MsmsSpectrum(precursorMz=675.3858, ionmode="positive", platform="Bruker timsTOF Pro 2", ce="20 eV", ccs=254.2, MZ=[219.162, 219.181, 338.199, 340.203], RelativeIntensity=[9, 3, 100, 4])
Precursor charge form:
[2M+H]+
Identify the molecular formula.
C19H23N5O
Ion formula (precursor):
C38H47N10O2+
Major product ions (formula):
338.199 C19H24N5O+; 219.162 C12H19N4+
Enter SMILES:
O=C(Cc1ccncc1)N1CC(c2nc(C3CC3)n[nH]2)C(C2CC2)C1
